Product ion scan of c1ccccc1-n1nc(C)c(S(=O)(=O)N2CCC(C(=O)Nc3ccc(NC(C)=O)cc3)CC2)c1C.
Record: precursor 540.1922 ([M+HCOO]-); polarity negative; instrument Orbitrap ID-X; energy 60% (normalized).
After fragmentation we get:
[78.973, 5] = HNO2S-
[149.072, 22] = C8H9N2O-
[171.093, 19] = C11H11N2-
[235.055, 7]
[250.066, 100]
